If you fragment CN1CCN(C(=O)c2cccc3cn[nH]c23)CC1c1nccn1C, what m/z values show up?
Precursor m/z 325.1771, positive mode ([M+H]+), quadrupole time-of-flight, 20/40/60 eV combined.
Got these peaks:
83.0603 45 C4H7N2+
90.0340 11 C6H4N+
97.0761 3 C5H9N2+
98.0836 11 C5H10N2+
117.0452 25 C7H5N2+
145.0400 100 C8H5N2O+
243.1244 62 C13H15N4O+
325.1771 30 C17H21N6O+
Ion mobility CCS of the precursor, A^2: 174.8
